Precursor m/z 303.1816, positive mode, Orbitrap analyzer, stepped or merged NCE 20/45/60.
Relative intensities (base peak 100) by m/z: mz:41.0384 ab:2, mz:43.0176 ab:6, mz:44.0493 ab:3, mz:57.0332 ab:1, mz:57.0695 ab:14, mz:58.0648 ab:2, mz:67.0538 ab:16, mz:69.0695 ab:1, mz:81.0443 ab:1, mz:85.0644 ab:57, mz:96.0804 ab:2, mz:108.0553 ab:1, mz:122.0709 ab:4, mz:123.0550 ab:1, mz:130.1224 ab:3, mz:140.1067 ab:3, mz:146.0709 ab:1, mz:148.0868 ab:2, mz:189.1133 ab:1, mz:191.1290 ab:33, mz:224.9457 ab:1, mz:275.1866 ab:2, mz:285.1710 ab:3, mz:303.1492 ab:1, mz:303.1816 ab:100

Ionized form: [M+H]+. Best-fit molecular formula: C16H22N4O2. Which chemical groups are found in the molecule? amide; pyrrolidine; pyrimidine. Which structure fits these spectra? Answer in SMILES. C12CN(C(=O)C3CCCCO3)CC1CN(c1ncccn1)C2.
